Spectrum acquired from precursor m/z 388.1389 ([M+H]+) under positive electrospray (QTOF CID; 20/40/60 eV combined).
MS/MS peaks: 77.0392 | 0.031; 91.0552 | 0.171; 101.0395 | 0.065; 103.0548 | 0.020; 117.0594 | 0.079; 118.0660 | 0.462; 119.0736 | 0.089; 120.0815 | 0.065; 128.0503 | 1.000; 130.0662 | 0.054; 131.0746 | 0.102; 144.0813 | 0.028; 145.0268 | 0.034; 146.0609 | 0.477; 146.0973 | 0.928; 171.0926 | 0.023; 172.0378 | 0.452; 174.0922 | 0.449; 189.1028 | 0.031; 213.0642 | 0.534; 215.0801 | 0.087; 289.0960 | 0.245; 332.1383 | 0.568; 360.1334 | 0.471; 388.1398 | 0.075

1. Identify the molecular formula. C19H16F3N5O
2. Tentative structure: c1cccc2c1CCN2C(=O)C(C)n1nnc(-c2cccc(C(F)(F)F)c2)n1
3. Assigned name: 1-(2,3-dihydro-1H-indol-1-yl)-2-{5-[3-(trifluoromethyl)phenyl]-2H-1,2,3,4-tetrazol-2-yl}propan-1-one
